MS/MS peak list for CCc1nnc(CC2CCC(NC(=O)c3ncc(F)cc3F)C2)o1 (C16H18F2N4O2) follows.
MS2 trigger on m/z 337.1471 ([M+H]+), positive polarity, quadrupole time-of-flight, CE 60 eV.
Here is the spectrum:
strong (>30%): 114.0156 [C5H2F2N+]
medium (5-30%): 67.0550 [C5H7+] 71.0609 [C3H7N2+] 79.0552 81.0707 [C6H9+] 113.0713 [C5H9N2O+] 142.0101 [C6H2F2NO+]
weak (<5%): 132.0262
Ion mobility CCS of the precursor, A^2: 175.5
